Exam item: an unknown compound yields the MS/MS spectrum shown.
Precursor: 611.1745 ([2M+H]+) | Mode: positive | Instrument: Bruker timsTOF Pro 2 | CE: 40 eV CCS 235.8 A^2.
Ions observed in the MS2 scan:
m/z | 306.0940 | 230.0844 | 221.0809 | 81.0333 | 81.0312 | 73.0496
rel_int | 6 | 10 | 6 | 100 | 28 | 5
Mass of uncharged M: 305.0834
Annotated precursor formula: C28H31N6O6S2+
MolecularFormula: C14H15N3O3S
Total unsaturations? 9
Can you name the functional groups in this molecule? amide; furan; thiazole
Which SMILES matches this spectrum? CC(=O)Nc1nc(C(=O)N(Cc2ccco2)C2CC2)cs1
